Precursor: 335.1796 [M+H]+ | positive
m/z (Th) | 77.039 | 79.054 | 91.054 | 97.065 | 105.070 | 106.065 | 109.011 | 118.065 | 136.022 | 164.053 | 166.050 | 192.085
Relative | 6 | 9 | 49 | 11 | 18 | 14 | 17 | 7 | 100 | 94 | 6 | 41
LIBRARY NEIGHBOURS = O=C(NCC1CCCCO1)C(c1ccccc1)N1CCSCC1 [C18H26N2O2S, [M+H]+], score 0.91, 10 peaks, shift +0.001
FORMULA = C18H26N2O2S
FRAGMENTS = 192.085 C11H14NS+; 164.053 C9H10NS+; 118.065 C8H8N+; 106.065 C7H8N+; 97.065 C6H9O+; 91.054 C7H7+; 79.054 C6H7+; 77.039 C6H5+
SMILES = CC(NC(=O)C(c1ccccc1)N1CCSCC1)C1CCCO1
INSTRUMENT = Bruker timsTOF Pro 2
COLLISION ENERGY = 60 eV
CCS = 182.1
